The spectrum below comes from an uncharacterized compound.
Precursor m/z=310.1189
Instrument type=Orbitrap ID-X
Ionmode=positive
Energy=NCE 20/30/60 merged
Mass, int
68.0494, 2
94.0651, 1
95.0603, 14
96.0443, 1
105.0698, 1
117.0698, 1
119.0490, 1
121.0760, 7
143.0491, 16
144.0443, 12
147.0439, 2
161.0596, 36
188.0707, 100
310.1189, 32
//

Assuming [M+H]+, what neutral mass results? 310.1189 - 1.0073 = 309.1116 Da.
Neutral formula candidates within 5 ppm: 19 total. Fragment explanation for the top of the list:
C8H17FN7O3P +0.6 ppm, 100%
C17H15N3O3 +0.9 ppm, 100%
C14H16FN3O4 -2.8 ppm, 100%
C11H16N7O2P +4.3 ppm, 100%
Parsimony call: C17H15N3O3 (+0.9 ppm, RDBE 12) beats C14H16FN3O4, which covers the fragments equally but needs more heteroatom kinds.
Breaking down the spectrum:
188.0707 C11H10NO2+, loss of C6H6N2O
144.0443 C9H6NO+, loss of C8H10N2O2
143.0491 C10H7O+, loss of C7H9N3O2
121.0760 C7H9N2+, loss of C10H7NO3
95.0603 C5H7N2+, loss of C12H9NO3
These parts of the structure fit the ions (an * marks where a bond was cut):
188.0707 *C(C)N1C(=O)c2ccc(C)cc2C1=O
95.0603 *Nc1cccnc1
Candidate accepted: Cc1ccc2c(c1)C(=O)N(C(C)C(=O)Nc1cccnc1)C2=O, C17H15N3O3.
